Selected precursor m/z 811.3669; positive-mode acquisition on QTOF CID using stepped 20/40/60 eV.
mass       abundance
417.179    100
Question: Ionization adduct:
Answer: [2M+Na]+
Question: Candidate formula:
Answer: C23H26N2O4
